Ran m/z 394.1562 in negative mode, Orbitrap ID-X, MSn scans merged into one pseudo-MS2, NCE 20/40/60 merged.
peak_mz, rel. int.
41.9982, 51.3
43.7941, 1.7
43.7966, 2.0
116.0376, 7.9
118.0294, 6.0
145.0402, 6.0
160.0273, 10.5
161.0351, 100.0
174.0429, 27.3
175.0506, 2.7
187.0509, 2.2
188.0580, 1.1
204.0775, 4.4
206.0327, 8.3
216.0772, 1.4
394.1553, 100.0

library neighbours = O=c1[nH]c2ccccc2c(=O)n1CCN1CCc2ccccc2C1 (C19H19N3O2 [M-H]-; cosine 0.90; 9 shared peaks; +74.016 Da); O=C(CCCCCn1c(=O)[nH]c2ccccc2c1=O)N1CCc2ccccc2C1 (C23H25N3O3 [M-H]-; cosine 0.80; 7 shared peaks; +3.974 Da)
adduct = [M-H]-
candidate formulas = C15H19F2N9O2 (+1.3 ppm), C15H27F2N5OS2 (+2.4 ppm), C22H22FN3O3 (-2.6 ppm), C13H24F2N7O3P (-2.9 ppm), C14H23F2N5O6 (+4.6 ppm); 51 CHNOPSFCl formulas within 5 ppm
formula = C22H22FN3O3
precursor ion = C22H21FN3O3-
diagnostic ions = 41.9982 = cyanate
class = Organooxygen compounds / Carbonyl compounds
name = Ketanserin
smiles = O=c1[nH]c2ccccc2c(=O)n1CCN1CCC(C(=O)c2ccc(F)cc2)CC1
